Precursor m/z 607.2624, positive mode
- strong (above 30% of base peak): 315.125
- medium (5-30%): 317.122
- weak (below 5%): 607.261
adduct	[2M+Na]+
formula	C14H20N4OS
instrument	Bruker timsTOF Pro 2
collision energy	20 eV
ccs	258.1
